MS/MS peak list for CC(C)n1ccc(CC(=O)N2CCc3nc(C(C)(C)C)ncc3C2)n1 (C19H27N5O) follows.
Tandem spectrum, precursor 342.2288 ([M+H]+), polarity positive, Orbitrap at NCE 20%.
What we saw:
128.143 3
151.086 3 C8H11N2O+
175.123 5 C11H15N2+
192.149 9 C11H18N3+
342.229 100 C19H28N5O+
